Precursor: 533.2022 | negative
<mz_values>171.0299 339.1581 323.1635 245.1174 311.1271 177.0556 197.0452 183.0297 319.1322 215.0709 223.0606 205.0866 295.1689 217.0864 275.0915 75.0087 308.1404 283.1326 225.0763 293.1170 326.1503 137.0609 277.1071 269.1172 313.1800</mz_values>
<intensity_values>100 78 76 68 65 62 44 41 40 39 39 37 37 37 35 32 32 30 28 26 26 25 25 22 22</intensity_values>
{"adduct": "[M+HCOO]-", "candidate_formulas": "C26H32O9 (-1.3 ppm), C27H33FO5S (+1.5 ppm), C17H34FN4O9P (-1.5 ppm), C16H34Cl2F4N6O2 (-3.4 ppm), C26H34FN2O2PS (-4.6 ppm); 135 CHNOPSFCl formulas within 5 ppm", "formula": "C26H32O9", "fragments": "339.1581 C21H23O4-, 323.1635 C21H23O3-, 311.1271 C19H19O4-, 245.1174 C15H17O3-, 171.0299 C7H7O5-", "class": "Steroid lactones", "smiles": "C=C1CC2C3(C)C(=C(O)C(=O)C2(C)C2(C(=O)OC)C(=O)C(C)OC(=O)C12C)C(C)(C)C(=O)CC3O", "instrument": "Orbitrap ID-X", "collision_energy": "NCE 60"}
